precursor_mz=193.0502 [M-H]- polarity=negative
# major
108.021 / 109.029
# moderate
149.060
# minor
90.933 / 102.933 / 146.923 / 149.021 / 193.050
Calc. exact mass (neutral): 194.0579. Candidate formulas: C8H12F2OS (-1.1 ppm), C5H11ClN4O2 (+2.2 ppm), C10H10O4 (-2.2 ppm), C11H11FS (+4.8 ppm). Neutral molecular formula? C10H10O4. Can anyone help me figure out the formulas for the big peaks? 149.060 C9H9O2-, 109.029 C6H5O2-, 108.021 C6H4O2-. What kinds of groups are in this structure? carboxylic acid, benzene ring. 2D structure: O=C(O)CC1COc2ccccc2O1. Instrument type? Orbitrap ID-X. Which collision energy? NCE 15.
